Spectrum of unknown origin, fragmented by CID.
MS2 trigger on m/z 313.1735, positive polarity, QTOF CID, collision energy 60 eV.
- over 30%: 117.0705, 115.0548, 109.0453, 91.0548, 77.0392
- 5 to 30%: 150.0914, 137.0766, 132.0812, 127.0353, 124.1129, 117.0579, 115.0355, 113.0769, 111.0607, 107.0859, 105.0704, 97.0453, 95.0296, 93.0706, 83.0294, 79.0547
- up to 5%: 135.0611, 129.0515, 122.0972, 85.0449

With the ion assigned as [M+H]+, the free molecule has mass 313.1735 - 1.0073 = 312.1662.
Note: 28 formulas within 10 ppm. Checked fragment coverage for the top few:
C16H25FN2OS -3.0 ppm, 97%
C16H22F2N2O2 +4.1 ppm, 100%
C19H21FN2O +7.8 ppm, 96%
No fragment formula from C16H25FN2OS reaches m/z 129.0515, yet C16H22F2N2O2 explains it as C7H7F2+.
The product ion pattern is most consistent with C16H22F2N2O2 (mass error +4.1 ppm, RDBE 6).
Can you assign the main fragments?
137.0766 C9H10F+, loss of C7H13FN2O2
115.0355 C6H5F2+, loss of C10H18N2O2
109.0453 C7H6F+, loss of C9H17FN2O2
105.0704 C8H9+, loss of C8H14F2N2O2
97.0453 C6H6F+, loss of C10H17FN2O2
91.0548 C7H7+, loss of C9H16F2N2O2
79.0547 C6H7+, loss of C10H16F2N2O2
The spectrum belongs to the C16H22F2N2O2 compound O=C(NCC1C2COCC12)N1C2CCC1CC1(C2)CC1(F)F.
